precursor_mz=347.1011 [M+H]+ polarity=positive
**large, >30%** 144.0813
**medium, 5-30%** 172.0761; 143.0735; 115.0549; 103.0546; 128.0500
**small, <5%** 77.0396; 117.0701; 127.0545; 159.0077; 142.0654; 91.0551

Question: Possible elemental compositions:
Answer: C10H20F2N4O3S2 (-1.9 ppm), C18H13F3N2O2 (+2.6 ppm), C15H20ClFN2O2S (+5.8 ppm), C19H19ClO4 (-9.7 ppm); 101 CHNOPSFCl formulas within 10 ppm
Question: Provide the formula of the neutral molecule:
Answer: C18H13F3N2O2
Question: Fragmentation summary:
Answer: 172.0761 C11H10NO+; 144.0813 C10H10N+; 128.0500 C9H6N+
Question: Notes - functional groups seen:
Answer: amide, benzene ring, pyridine, aryl fluoride
Question: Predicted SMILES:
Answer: Cn1c(=O)c(CNC(=O)c2ccc(F)c(F)c2F)cc2ccccc21
Question: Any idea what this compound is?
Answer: 2,3,4-trifluoro-N-[(1-methyl-2-oxo-1,2-dihydroquinolin-3-yl)methyl]benzamide
Question: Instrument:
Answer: Bruker timsTOF Pro 2
Question: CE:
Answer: 60 eV
Question: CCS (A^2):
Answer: 175.2
